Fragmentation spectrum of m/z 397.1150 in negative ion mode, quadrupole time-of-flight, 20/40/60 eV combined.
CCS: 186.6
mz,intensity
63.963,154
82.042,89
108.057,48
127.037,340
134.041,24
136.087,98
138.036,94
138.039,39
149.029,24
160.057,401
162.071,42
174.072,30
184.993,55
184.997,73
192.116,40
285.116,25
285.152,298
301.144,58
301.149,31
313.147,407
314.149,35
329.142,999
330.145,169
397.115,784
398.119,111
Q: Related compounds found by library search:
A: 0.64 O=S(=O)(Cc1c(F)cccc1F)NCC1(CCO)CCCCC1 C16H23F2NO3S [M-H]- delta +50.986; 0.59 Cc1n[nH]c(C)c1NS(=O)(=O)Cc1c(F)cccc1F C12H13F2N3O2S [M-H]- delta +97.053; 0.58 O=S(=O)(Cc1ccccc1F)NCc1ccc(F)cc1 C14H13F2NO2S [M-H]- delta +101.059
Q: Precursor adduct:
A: [M-H]-
Q: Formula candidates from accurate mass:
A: C17H20F2N4O3S (-0.4 ppm), C13H23ClF4N2O5 (-2.2 ppm), C22H17F3N2O2 (-4.9 ppm), C13H24FN4O5PS (+8.5 ppm); 176 CHNOPSFCl formulas within 10 ppm
Q: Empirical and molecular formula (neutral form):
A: C17H20F2N4O3S
Q: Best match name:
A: 1-(2,6-difluorophenyl)-N-[1-(1-ethyl-1H-pyrazol-5-yl)-2-oxopiperidin-3-yl]methanesulfonamide
Q: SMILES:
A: CCn1nccc1N1CCCC(NS(=O)(=O)Cc2c(F)cccc2F)C1=O
